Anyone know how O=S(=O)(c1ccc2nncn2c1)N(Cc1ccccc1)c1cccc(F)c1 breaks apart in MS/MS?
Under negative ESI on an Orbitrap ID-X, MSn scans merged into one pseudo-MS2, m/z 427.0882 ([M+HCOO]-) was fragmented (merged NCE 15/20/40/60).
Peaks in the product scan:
44.9976 / 100
118.0409 / 38 = C6H4N3-
164.9999 / 13
182.0023 / 9 = C6H4N3O2S-
383.0973 / 7 = C19H16FN4O2S-
64.9700 / 7 = HO2S-
120.0565 / 5 = C6H6N3-
50.0035 / 5
91.0301 / 4
317.1200 / 4
210.0720 / 3
57.9755 / 2
